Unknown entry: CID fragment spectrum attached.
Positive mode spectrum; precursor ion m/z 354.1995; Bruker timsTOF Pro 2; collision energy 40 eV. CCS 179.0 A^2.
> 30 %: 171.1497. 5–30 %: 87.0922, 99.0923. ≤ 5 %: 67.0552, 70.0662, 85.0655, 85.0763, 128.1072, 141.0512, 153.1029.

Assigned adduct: [M+H]+. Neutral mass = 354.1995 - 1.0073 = 353.1922 Da.
Formula: C18H25F2N3O2, +2.1 ppm, RDBE 7 (one of 35 candidates at 10 ppm).
Fragments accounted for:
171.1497 C9H19N2O+, loss of C9H7F2NO
141.0512 C8H7F2+, loss of C10H19N3O2
99.0923 C5H11N2+, loss of C13H15F2NO2
87.0922 C4H11N2+, loss of C14H15F2NO2
Possible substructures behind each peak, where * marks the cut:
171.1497 *N1CCN(C2CCOCC2)CC1
141.0512 *CCc1c(F)cccc1F
87.0922 *N1CCN(*)CC1
Everything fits N(CCc1c(F)cccc1F)C(=O)N1CCN(C2CCOCC2)CC1, a C18H25F2N3O2 molecule.
